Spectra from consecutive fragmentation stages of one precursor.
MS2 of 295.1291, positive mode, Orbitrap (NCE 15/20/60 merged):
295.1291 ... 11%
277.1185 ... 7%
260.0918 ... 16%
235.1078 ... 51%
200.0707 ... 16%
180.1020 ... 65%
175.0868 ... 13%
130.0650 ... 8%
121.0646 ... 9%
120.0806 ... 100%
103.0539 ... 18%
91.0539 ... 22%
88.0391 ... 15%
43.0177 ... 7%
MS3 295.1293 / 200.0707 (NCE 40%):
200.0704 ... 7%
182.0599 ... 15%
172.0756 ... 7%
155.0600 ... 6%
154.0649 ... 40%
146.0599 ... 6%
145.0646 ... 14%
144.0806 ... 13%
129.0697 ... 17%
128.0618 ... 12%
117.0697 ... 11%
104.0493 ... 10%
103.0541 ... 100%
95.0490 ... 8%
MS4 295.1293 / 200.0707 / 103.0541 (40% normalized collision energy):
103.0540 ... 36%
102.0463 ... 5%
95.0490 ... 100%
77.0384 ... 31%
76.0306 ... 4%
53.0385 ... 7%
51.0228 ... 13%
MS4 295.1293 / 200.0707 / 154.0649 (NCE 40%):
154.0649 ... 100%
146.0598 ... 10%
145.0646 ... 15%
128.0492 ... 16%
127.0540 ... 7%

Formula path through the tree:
C14H19N2O5+, minus C2H9NO3 gives C12H10NO2+, minus C4H3NO2 gives C8H7+
C14H19N2O5+, minus C2H9NO3 gives C12H10NO2+, minus CH2O2 gives C11H8N+
Question: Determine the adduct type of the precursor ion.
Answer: [M+H]+
Question: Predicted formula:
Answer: C14H18N2O5
Question: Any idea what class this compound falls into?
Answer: Amino acids, peptides, and analogues
Question: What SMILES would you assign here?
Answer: COC(=O)C(Cc1ccccc1)NC(=O)C(N)CC(=O)O
Question: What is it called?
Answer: aspartame
